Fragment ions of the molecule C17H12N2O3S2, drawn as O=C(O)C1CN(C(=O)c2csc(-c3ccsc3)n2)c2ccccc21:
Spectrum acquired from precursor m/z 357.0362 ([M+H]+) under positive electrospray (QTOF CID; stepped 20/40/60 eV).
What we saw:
| ProductMz | norm. int. [%] |
| --- | --- |
| 118.0658 | 24 |
| 122.0068 | 24 |
| 165.9785 | 24 |
| 193.9733 | 100 |
| 211.9840 | 13 |
| 311.0309 | 4 |
| 357.0365 | 39 |
Collision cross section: 176.8
